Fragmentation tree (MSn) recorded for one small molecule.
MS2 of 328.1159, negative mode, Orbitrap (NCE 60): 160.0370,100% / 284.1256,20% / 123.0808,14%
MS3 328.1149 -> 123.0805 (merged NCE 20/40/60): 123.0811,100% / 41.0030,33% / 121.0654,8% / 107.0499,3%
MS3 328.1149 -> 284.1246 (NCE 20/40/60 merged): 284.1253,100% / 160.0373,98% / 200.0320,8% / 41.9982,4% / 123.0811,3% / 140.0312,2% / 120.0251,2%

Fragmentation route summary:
C16H17F3NO3- -(CO2)-> C15H17F3NO-
ADDUCT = [M-H]-
FORMULA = C16H18F3NO3
SMILES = O=C(O)CC1(CC(=O)Nc2ccc(C(F)(F)F)cc2)CCCC1
